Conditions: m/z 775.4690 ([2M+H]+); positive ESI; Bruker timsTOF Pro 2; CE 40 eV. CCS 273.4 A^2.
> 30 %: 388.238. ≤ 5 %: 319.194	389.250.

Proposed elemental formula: C25H29N3O
